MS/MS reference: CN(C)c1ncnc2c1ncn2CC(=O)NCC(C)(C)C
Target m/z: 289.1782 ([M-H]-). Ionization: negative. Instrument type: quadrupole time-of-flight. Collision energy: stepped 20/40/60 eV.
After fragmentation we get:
high [>30%]: 132.0437 162.0784 [C7H8N5-] 176.0943 [C8H10N5-] | mid [5-30%]: 105.0334 289.1771 [C14H21N6O-] | low [<5%]: 147.0552
